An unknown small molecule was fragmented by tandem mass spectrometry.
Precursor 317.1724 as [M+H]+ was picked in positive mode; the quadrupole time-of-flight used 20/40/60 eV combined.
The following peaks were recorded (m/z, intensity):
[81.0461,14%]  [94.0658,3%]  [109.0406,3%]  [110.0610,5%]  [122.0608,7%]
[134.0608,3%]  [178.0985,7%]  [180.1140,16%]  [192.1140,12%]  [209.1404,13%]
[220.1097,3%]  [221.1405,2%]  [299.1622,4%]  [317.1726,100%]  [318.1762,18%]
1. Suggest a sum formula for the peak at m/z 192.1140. C10H14N3O+
2. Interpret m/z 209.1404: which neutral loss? C5H4N2O
3. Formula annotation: C15H20N6O2
4. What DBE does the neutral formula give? 9
5. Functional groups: amide, phenol, aniline nitrogen, pyrrolidine, pyrazole, pyrimidine
6. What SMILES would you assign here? CN(C)c1nc(O)cc(C2CCN(C(=O)Cn3cccn3)C2)n1
